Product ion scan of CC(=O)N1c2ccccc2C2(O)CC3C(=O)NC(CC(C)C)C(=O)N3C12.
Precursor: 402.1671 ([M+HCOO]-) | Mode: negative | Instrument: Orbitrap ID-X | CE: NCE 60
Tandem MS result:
m/z:41.9982, I:31; m/z:44.9978, I:52; m/z:61.9880, I:25; m/z:70.0295, I:8; m/z:118.0658, I:8; m/z:124.0275, I:31; m/z:131.0373, I:8; m/z:132.0452, I:66; m/z:138.0921, I:13; m/z:140.0714, I:7; m/z:144.0451, I:9; m/z:146.0607, I:15; m/z:153.1030, I:34; m/z:155.0822, I:6; m/z:157.0767, I:6; m/z:160.0764, I:40; m/z:165.1030, I:6; m/z:181.0770, I:12; m/z:181.0978, I:63; m/z:183.1133, I:100
